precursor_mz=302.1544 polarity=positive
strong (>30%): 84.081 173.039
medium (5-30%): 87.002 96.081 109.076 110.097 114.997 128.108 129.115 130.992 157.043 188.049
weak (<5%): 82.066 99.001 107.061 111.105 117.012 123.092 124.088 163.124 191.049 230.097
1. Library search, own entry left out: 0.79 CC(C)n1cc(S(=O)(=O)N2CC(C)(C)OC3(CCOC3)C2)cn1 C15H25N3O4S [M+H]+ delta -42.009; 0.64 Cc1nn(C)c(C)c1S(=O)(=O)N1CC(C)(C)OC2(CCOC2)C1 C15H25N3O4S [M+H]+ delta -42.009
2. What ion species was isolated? [M+H]+
3. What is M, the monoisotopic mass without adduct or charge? 301.1460
4. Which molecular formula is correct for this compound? C13H23N3O3S
5. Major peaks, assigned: 173.039 C6H9N2O2S+; 157.043 C6H9N2OS+; 130.992 C3H3N2O2S+; 114.997 C3H3N2OS+; 84.081 C5H10N+
6. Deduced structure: CC1CN(S(=O)(=O)c2cn(C(C)C)cn2)CC(C)(C)O1
7. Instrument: Bruker timsTOF Pro 2
8. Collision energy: 40 eV
9. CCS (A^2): 173.9
